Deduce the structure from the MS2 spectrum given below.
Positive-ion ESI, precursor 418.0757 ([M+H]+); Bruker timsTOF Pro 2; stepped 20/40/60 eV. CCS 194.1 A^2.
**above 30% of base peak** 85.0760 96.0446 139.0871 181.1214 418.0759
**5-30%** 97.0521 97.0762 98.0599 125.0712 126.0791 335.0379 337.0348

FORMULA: C17H21Cl2N3O3S
SMILES: Cc1cc(CN2CCN(S(=O)(=O)c3c(C)c(Cl)cc(C)c3Cl)CC2)on1
NAME: 1-(2,5-dichloro-3,6-dimethylbenzenesulfonyl)-4-[(3-methyl-1,2-oxazol-5-yl)methyl]piperazine
